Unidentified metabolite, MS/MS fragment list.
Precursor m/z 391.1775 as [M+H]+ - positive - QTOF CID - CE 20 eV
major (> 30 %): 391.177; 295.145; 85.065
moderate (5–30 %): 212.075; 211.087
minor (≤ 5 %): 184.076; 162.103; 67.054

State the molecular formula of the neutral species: C22H22N4O3
Anyone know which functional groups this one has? amide; benzene ring
Annotation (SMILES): O=C(c1nc(-c2ccccc2)oc1C1CC1)N(CC1CCCO1)c1ccnnc1
